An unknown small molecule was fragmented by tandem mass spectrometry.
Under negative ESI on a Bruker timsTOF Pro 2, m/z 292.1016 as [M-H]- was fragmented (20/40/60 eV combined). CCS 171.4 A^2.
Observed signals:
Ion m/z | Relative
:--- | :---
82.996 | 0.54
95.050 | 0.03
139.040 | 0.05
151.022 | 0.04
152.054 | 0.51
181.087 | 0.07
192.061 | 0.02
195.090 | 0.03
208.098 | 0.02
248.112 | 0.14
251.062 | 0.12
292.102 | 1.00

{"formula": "C15H19NO3S", "smiles": "C=CCN(Cc1cccs1)C(=O)C1CCC(C(=O)O)C1", "name": "rac-(1R,3S)-3-[(prop-2-en-1-yl)[(thiophen-2-yl)methyl]carbamoyl]cyclopentane-1-carboxylic acid"}
